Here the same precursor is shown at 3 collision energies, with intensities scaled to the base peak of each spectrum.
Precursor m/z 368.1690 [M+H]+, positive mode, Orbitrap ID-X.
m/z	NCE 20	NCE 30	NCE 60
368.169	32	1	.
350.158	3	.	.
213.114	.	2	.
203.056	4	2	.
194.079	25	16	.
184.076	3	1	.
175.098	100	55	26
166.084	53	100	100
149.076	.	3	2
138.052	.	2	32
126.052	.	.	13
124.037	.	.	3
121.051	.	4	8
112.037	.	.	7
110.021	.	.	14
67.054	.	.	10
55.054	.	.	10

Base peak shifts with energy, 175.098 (C9H11N4+) first, then 166.084 (C7H11F3N+) at the top of the ramp.
FRAGMENTS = 194.079 C8H11F3NO+, 175.098 C9H11N4+, 166.084 C7H11F3N+, 138.052 C5H7F3N+, 126.052 C4H7F3N+, 110.021 C3H3F3N+, 67.054 C5H7+, 55.054 C4H7+
FORMULA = C17H20F3N5O
SMILES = Cn1cnc(-c2cccc(NC(=O)C3CCCN(CC(F)(F)F)C3)c2)n1
